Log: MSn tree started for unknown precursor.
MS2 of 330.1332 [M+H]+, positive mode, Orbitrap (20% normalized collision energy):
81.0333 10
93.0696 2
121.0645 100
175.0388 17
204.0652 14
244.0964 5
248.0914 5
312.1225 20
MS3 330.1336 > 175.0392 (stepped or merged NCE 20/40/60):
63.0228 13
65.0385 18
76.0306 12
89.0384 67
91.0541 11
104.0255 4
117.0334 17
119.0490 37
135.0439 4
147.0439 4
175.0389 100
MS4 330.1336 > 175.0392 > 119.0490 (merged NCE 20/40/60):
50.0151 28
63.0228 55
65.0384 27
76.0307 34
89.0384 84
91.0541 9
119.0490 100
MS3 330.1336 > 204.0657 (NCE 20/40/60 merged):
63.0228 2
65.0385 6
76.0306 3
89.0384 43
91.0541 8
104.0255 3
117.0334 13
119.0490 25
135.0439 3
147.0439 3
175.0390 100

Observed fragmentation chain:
C18H20NO5+ -(C8H13NO2)-> C10H7O3+ -(C2O2)-> C8H7O+
C18H20NO5+ -(C7H10O2)-> C11H10NO3+
Formula:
C18H19NO5
Predicted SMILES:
o1cccc1CC(C)(O)CNC(=O)c1cc2cccc(OC)c2o1
